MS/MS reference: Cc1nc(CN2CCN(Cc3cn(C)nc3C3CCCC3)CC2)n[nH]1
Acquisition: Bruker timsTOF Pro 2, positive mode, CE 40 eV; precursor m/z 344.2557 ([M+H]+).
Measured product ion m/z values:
67.055=34(C5H7+) 84.069=23(C4H8N2+) 97.077=209(C5H9N2+) 109.076=291(C6H9N2+) 163.123=999(C10H15N2+)
